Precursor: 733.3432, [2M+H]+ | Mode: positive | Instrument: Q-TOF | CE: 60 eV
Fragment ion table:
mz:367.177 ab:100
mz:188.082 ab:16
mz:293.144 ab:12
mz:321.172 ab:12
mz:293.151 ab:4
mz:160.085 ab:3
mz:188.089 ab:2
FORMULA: C20H22N4O3
FRAGMENTS: 367.177 C20H23N4O3+, 321.172 C19H21N4O+, 188.082 C10H10N3O+, 160.085 C9H10N3+
SMILES: Cc1cc(C(=O)Nc2ccc(CC(C)C(=O)O)cc2)c2c(C)nn(C)c2n1
